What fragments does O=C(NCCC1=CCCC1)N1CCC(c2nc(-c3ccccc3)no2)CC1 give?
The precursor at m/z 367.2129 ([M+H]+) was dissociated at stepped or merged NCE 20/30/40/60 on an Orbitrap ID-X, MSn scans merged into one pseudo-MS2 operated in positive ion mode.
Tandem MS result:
**over 30%** 67.0541 95.0491 145.0397 256.1082 273.1351
**5 to 30%** 51.0229 77.0386 84.0807 112.0757 228.1134 230.1291 367.2127
